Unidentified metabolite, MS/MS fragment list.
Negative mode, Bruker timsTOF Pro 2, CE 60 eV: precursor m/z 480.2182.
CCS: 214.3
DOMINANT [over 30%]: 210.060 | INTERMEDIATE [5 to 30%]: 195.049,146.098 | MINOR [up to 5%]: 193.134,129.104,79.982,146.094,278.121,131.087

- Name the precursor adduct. [M+HCOO]-
- Precursor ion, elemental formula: C23H34N3O6S-
- Can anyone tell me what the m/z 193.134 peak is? C11H17N2O-
- Neutral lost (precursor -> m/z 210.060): C13H22N2O4
- Chemical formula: C22H33N3O4S
- Structural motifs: amide; sulfonamide; benzene ring; piperidine
- In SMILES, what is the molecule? CC(C)(C)C(NC(=O)C1CCN(S(=O)(=O)c2ccc3c(c2)CCCC3)CC1)C(N)=O
